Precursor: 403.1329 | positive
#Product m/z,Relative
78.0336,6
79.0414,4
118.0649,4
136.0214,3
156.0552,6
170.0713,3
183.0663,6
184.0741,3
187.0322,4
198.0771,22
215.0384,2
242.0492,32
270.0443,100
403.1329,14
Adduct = [M+H]+
Candidate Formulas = C20H28ClFOS2 (+0.5 ppm), C12H24ClFN6O4S (+1.0 ppm), C21H18N6OS (-1.6 ppm), C16H21F2N4O4P (-3.0 ppm); 84 CHNOPSFCl formulas within 5 ppm
Formula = C21H18N6OS
Fragments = 270.0443 C12H8N5OS+; 242.0492 C11H8N5S+; 198.0771 C10H8N5+
Groups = amide, thioether, benzene ring, pyridine
Smiles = O=C(CSc1nnc2ccc(-c3cccnc3)nn12)N1CCCc2ccccc21
Instrument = Orbitrap ID-X
Collision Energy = NCE 20/30/60 merged
